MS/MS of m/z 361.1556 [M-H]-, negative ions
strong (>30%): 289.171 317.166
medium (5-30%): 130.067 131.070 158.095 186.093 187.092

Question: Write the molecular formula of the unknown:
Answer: C22H22N2O3
Question: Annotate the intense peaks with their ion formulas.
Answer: 317.166 C21H21N2O-, 289.171 C20H21N2-, 186.093 C12H12NO-, 130.067 C9H8N-
Question: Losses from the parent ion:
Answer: CO2 (carbon dioxide) to 317.166
Question: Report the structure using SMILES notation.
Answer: Cn1c(C(=O)N2CCC(C(=O)O)(c3ccccc3)CC2)cc2ccccc21
Question: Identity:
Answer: 1-(1-methyl-1H-indole-2-carbonyl)-4-phenylpiperidine-4-carboxylic acid
Question: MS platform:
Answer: Bruker timsTOF Pro 2
Question: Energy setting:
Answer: 20 eV
Question: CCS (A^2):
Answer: 207.3
